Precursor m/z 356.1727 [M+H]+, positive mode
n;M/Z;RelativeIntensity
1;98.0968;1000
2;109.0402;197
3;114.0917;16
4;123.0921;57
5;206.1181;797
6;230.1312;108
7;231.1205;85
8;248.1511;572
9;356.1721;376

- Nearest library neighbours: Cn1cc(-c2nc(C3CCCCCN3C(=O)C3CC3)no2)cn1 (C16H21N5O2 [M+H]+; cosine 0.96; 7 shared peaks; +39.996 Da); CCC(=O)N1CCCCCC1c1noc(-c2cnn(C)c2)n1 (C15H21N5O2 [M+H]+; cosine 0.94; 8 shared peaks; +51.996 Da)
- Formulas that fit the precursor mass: C11H27ClN7O2P (+0.5 ppm), C18H21N5O3 (+2.8 ppm), C16H23F2N5S (+3.4 ppm); 46 CHNOPSFCl formulas within 10 ppm
- Candidate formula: C18H21N5O3
- Putative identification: 2-(furan-3-yl)-1-{2-[5-(1-methyl-1H-pyrazol-4-yl)-1,2,4-oxadiazol-3-yl]azepan-1-yl}ethan-1-one
- Inferred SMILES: Cn1cc(-c2nc(C3CCCCCN3C(=O)Cc3ccoc3)no2)cn1
- Which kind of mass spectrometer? Bruker timsTOF Pro 2
- CE: 20 eV
- Collision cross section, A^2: 181.3
